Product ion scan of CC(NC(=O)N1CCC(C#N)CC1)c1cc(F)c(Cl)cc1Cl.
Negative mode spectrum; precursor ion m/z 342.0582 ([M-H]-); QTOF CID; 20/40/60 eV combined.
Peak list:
- > 30 %: 162.953,178.099,231.974,342.060
- 5–30 %: 109.077,195.999,216.952
- ≤ 5 %: 107.062
Collision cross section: 178.9
